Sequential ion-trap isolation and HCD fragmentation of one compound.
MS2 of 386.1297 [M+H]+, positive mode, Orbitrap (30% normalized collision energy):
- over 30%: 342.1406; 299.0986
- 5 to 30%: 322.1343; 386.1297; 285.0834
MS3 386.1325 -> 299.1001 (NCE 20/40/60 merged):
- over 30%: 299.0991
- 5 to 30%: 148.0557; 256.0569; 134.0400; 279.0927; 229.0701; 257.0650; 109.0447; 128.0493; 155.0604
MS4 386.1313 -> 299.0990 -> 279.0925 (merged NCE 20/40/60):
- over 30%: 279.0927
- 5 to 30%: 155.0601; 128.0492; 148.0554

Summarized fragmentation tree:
C20H18F2N3O3+ -(C3H5NO2)-> C17H13F2N2O+ -(FH)-> C17H12FN2O+
Q: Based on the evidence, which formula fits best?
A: C20H17F2N3O3
Q: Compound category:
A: Phenylquinolines
Q: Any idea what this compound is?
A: Sarafloxacin
Q: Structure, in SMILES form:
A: N1(c2cc3c(cc2F)c(=O)c(C(=O)O)cn3-c2ccc(F)cc2)CCNCC1
